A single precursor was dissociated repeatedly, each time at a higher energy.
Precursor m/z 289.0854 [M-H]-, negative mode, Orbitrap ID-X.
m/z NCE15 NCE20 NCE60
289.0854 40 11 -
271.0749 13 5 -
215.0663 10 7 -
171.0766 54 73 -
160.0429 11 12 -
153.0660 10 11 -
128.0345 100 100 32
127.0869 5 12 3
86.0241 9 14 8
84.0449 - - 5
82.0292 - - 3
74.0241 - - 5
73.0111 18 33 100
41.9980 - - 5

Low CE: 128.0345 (C5H6NO3-) most intense. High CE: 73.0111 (C3H5S-) most intense.
{"formula": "C11H18N2O5S", "np_class": "Amino acids and Peptides > Small peptides > Dipeptides", "smiles": "C(=O)(O)C(N)CCC(=O)NC(CSCC=C)C(=O)O", "name": "gamma-Glutamyl-S-allylcysteine"}
